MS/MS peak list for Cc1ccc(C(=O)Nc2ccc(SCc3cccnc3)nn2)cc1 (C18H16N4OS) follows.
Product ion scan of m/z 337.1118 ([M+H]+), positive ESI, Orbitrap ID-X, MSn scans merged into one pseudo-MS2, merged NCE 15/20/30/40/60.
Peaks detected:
41.0386  29 / 63.0228  32 / 65.0385  726 / 91.0541  984 / 92.0492  23 / 93.0570  22 / 109.0646  189 / 119.0489  977 / 119.0599  255 / 124.0212  33 / 303.1241  28 / 319.1011  29 / 337.1114  999
